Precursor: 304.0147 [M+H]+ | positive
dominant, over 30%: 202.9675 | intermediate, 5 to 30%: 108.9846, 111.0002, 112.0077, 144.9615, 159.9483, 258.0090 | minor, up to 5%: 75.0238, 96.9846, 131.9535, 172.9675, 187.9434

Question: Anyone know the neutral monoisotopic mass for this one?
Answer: 303.0065
Question: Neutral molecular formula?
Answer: C12H11Cl2NO4
Question: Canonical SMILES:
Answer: COc1c(Cl)cc(C(=O)NC2(C(=O)O)CC2)cc1Cl
Question: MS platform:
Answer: Bruker timsTOF Pro 2
Question: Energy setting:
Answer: 20/40/60 eV combined
Question: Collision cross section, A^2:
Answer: 166.4
